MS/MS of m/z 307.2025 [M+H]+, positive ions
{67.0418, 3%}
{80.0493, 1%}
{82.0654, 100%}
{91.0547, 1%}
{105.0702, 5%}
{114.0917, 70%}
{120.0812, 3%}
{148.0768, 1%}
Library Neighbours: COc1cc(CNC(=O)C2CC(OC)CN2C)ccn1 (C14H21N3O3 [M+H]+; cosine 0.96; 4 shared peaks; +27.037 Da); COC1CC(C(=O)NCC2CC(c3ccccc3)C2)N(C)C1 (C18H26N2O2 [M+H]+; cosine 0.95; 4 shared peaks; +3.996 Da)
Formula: C17H26N2O3
Rdbe: 6
Smiles: CCOCc1ccccc1CNC(=O)C1CC(OC)CN1C
Instrument: Bruker timsTOF Pro 2
Collision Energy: 40 eV
Ccs: 170.8
